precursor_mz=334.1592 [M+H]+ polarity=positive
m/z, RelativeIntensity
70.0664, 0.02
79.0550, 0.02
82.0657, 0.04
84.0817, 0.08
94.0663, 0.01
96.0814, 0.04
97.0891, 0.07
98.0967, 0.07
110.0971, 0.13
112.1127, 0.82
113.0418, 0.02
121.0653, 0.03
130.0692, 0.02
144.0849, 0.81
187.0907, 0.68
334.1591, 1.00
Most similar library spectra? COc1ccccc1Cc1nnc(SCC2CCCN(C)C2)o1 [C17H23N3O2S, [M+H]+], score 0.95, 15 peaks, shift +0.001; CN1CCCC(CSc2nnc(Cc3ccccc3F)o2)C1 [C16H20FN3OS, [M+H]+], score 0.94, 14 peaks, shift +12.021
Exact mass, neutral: 333.1511
Molecular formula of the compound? C17H23N3O2S
Write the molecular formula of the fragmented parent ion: C17H24N3O2S+
Diagnostic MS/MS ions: 121.0653 = methoxybenzyl; 84.0817 = tetrahydropyridinium (piperidine type)
Proposed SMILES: COc1ccc(Cc2nnc(SCC3CCCN(C)C3)o2)cc1
Instrument: Bruker timsTOF Pro 2
Energy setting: stepped 20/40/60 eV
Collision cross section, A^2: 173.7
